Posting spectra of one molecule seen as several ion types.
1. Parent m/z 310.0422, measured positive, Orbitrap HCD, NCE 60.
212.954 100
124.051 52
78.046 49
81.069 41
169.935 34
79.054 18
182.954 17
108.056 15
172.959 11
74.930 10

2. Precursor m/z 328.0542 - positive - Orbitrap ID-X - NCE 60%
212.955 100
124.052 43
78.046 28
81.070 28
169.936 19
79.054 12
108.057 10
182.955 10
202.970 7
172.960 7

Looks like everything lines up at 327.0455 from 310.0422 as [M+H-H2O]+, 327.0469 from 328.0542 as [M+H]+ neutral.
FORMULA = C14H18BrNO3
FRAGMENTS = from the [M+H]+ precursor, 212.955 C8H6BrO2+; 169.936 C6H3BrO+; 124.052 C7H8O2+; 81.070 C6H9+; 78.046 C6H6+
SMILES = COc1ccc(Br)c(C(=O)NCC2(O)CCCC2)c1
